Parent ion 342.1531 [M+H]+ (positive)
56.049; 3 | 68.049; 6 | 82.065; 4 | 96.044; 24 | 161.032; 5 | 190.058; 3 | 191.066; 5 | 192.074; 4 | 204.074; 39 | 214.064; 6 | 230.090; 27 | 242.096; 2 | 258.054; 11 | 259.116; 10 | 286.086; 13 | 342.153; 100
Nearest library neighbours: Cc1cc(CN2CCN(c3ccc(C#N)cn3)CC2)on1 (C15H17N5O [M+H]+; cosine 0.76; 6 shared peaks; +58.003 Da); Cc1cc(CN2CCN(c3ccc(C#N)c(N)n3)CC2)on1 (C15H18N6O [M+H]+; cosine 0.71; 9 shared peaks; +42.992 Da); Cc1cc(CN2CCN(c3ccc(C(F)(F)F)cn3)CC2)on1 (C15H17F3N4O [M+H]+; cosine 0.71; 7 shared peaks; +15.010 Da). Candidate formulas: C15H18F3N5O (-1.5 ppm), C10H24N5O6P (-1.7 ppm), C14H22F3NO5 (+2.4 ppm), C12H28ClN5S2 (-4.8 ppm); 22 CHNOPSFCl formulas within 5 ppm. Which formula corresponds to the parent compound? C15H18F3N5O. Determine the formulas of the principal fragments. 259.116 C11H14F3N4+; 230.090 C10H11F3N3+; 204.074 C8H9F3N3+; 192.074 C7H9F3N3+; 161.032 C6H4F3N2+; 96.044 C5H6NO+; 82.065 C5H8N+; 68.049 C4H6N+. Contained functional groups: tertiary amine; piperazine; pyrimidine; trifluoromethyl. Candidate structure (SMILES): Cc1cc(CN2CCN(c3cc(C(F)(F)F)nc(C)n3)CC2)on1. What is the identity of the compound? 2-methyl-4-{4-[(3-methyl-1,2-oxazol-5-yl)methyl]piperazin-1-yl}-6-(trifluoromethyl)pyrimidine. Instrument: Orbitrap ID-X. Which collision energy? stepped or merged NCE 20/45/60.
